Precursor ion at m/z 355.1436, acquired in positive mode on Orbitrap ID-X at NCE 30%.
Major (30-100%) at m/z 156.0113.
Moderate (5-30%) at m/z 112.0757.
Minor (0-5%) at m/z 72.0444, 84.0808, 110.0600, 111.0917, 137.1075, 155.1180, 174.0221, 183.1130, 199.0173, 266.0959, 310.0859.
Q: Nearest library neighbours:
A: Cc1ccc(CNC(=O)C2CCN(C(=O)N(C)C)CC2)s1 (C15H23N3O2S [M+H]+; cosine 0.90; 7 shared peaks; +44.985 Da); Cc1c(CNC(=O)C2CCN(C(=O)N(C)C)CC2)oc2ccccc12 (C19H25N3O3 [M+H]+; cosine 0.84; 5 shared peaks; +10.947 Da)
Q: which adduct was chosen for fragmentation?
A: [M+H]+
Q: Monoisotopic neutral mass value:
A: 354.1362
Q: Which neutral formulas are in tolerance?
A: C9H21F3N4O7 (+0.3 ppm), C15H22N4O4S (+0.4 ppm), C18H18F4N2O (+2.3 ppm), C7H22Cl2F2N10 (-3.0 ppm); 39 CHNOPSFCl formulas within 5 ppm
Q: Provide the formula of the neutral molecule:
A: C15H22N4O4S
Q: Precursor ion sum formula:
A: C15H23N4O4S+
Q: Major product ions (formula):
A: 310.0859 C13H16N3O4S+; 156.0113 C6H6NO2S+; 112.0757 C6H10NO+; 72.0444 C3H6NO+
Q: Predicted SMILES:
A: CC(NC(=O)C1CCN(C(=O)N(C)C)CC1)c1ncc(C(=O)O)s1
